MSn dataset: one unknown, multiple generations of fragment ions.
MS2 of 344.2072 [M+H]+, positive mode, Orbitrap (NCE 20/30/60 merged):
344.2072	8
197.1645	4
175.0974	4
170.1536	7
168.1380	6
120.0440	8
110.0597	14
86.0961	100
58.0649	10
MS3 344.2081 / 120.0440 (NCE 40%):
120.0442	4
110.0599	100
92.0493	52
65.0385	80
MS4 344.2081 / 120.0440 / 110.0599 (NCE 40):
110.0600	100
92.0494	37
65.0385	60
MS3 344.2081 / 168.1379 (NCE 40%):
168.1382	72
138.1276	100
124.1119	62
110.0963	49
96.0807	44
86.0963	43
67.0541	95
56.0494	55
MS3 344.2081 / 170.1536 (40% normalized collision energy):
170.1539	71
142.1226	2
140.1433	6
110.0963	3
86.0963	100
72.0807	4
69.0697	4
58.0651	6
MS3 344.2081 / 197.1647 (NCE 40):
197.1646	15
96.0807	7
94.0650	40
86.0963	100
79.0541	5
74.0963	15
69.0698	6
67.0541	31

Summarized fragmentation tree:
C18H26N5O2+, minus C11H20N4O gives C7H6NO+
C18H26N5O2+, minus C8H8N4O gives C10H18NO+
C18H26N5O2+, minus C8H6N4O gives C10H20NO+
C18H26N5O2+, minus C7H5N3O gives C11H21N2O+
1. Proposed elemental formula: C18H25N5O2
2. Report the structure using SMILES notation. CCN(CC)CC12COCC1CN(C(=O)c1nnn3ccccc13)C2
